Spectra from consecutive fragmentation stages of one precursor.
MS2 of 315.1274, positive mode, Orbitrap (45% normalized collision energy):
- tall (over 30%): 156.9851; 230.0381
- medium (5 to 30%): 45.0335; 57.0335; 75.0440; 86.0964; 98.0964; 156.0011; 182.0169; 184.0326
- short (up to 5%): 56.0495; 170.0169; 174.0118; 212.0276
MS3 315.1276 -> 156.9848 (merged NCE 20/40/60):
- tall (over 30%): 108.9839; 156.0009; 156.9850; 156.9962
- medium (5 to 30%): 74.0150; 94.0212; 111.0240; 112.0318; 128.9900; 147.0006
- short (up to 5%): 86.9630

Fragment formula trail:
C15H21ClFN2O2+ -(C8H18N2O)-> C7H3ClFO+
ADDUCT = [M+H]+
FORMULA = C15H20ClFN2O2
SMILES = Clc1cc(F)cc(C(=O)NC(CO)CN2CCCCC2)c1
